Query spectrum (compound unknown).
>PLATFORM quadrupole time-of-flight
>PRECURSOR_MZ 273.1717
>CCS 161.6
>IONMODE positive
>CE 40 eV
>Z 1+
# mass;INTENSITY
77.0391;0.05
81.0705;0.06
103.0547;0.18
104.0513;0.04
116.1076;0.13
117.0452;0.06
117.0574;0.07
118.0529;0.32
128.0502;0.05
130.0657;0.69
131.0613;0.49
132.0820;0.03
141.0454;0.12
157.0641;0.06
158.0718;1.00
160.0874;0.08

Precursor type [M+H]+; M(neutral) = 273.1717 - 1.0073 = 272.1644 Da.
Even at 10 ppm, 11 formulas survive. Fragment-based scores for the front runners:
C12H21FN4O2 -1.6 ppm, 11%
C15H20N4O +2.6 ppm, 99%
C13H25N2O2P -3.5 ppm, 9%
C8H17FN10 +8.3 ppm, 79%
Highest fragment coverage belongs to C15H20N4O, which deviates by +2.6 ppm and has RDBE 8.
Major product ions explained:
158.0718 C9H8N3+, loss of C6H13NO
141.0454 C9H5N2+, loss of C6H16N2O
131.0613 C8H7N2+, loss of C7H14N2O
118.0529 C7H6N2+, loss of C8H15N2O
116.1076 C6H14NO+, loss of C9H7N3
Here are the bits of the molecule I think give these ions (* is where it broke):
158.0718 *Cc1c[nH]nc1-c1cccnc1
116.1076 *NCC1CCCOC1
Everything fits c1cncc(-c2n[nH]cc2CNCC2CCCOC2)c1, a C15H20N4O molecule.
